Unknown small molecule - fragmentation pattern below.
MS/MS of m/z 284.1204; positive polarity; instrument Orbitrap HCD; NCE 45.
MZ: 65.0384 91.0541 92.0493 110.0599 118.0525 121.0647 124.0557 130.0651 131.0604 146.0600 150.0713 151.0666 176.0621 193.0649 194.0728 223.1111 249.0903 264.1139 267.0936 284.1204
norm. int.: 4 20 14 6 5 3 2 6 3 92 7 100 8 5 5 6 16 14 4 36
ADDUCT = [M+H]+
FORMULA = C16H14FN3O
SMILES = Cc1ccccc1-n1c(CF)nc2ccc(N)cc2c1=O
NAME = afloqualone
